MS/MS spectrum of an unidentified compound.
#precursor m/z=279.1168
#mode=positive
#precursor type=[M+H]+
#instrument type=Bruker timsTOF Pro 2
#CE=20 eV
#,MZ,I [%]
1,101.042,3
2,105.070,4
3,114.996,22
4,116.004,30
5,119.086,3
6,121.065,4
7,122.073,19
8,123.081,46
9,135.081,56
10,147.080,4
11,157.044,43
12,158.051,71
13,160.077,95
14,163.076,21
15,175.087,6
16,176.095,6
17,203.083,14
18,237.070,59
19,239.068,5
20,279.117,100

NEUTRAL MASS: 278.1089
FORMULA: C14H18N2O2S
RDBE: 7
GROUPS: thioether, benzene ring
SMILES: CCCSc1nnc(COc2cc(C)ccc2C)o1
